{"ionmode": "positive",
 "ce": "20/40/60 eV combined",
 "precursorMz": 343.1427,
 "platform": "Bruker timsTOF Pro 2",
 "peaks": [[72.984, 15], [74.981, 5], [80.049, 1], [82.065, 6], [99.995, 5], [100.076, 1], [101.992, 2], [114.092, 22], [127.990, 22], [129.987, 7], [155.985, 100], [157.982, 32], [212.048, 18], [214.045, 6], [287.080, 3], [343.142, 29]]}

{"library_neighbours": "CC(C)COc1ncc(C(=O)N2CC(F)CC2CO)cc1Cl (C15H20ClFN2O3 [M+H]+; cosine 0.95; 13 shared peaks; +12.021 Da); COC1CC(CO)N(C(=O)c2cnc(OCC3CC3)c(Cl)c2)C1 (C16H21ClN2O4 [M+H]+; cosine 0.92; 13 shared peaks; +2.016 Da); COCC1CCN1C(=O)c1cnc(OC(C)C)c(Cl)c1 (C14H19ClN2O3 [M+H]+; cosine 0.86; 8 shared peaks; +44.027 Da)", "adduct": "[M+H]+", "formula": "C16H23ClN2O4", "smiles": "O(C)C1CC(CO)N(C(=O)c2cnc(OCC(C)C)c(Cl)c2)C1", "name": "[(2S,4R)-1-[5-chloro-6-(2-methylpropoxy)pyridine-3-carbonyl]-4-methoxypyrrolidin-2-yl]methanol"}
